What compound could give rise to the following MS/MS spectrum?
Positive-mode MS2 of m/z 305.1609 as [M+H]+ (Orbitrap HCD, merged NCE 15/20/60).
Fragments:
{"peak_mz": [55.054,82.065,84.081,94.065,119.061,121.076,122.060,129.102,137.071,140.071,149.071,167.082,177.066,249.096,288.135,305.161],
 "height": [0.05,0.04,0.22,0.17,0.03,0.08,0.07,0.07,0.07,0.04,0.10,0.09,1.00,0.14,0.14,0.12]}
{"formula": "C15H20N4O3", "smiles": "NC(=O)C1CCCCN1C(=O)Cn1cnc2c(c1=O)CCC2"}
